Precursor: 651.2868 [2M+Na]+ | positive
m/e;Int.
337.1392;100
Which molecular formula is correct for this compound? C15H18N6O2. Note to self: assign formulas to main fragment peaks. 337.1392 C15H18N6NaO2+. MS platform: Bruker timsTOF Pro 2. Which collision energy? stepped 20/40/60 eV. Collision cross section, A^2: 254.8.
